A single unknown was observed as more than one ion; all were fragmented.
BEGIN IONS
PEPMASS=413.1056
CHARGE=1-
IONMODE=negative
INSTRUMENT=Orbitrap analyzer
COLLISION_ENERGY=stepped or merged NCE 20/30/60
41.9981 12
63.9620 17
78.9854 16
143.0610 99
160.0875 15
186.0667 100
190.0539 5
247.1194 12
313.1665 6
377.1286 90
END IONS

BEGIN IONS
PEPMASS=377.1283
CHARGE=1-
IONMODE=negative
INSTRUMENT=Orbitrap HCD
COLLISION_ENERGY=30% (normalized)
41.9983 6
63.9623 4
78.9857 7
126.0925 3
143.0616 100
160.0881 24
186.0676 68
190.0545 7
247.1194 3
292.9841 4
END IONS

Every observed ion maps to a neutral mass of 378.1362 from 413.1056 as [M+Cl]-, 378.1356 from 377.1283 as [M-H]-.
Neutral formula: C17H22N4O4S. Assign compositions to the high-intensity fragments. from the [M-H]- precursor, 190.0545 C7H12NO3S-; 186.0676 C10H8N3O-; 160.0881 C9H10N3-; 143.0616 C9H7N2-; 78.9857 CH3O2S-. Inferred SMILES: CC(NC(=O)N1CCOC2(CCS(=O)(=O)C2)C1)c1nc2ccccc2[nH]1.
